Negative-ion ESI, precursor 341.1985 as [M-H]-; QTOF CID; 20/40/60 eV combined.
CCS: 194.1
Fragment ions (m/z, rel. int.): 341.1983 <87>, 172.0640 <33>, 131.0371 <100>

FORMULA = C19H26N4O2
SMILES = Cc1noc(-c2ccccc2)c1NC(=O)N1CCN(C)CC1C(C)C
